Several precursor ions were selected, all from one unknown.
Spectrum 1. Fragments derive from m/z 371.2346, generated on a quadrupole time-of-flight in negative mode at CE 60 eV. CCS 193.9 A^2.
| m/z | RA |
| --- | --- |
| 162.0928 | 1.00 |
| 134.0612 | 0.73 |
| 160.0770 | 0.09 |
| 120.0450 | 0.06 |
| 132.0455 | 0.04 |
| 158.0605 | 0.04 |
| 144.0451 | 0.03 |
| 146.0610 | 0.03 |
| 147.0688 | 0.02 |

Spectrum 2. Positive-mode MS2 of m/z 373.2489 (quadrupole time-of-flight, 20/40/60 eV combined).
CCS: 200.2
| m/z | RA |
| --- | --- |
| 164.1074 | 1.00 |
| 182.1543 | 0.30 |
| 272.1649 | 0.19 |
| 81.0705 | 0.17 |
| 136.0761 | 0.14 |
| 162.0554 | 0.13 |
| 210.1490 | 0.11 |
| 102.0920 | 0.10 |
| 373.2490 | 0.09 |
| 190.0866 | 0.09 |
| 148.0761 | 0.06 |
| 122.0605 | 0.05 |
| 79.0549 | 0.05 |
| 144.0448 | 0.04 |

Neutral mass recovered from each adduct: 372.2419 from 371.2346 as [M-H]-; 372.2416 from 373.2489 as [M+H]+.
Formula: C22H32N2O3
Fragments: from the [M+H]+ precursor, 272.1649 C17H22NO2+, 182.1543 C11H20NO+, 164.1074 C10H14NO+, 136.0761 C8H10NO+, 81.0705 C6H9+
Smiles: CC1CCN(C(=O)C2CCC(NC(=O)C(C)(C)C)CC2)c2c(O)cccc21
Name: N-[4-(8-hydroxy-4-methyl-1,2,3,4-tetrahydroquinoline-1-carbonyl)cyclohexyl]-2,2-dimethylpropanamide
